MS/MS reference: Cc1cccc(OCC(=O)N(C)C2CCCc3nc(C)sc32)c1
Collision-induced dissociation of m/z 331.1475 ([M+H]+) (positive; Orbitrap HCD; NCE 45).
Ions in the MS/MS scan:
#1 181.079, 1.00
#2 152.053, 0.31
#3 153.061, 0.18
#4 126.037, 0.16
#5 149.084, 0.08
#6 111.026, 0.07
#7 140.053, 0.03
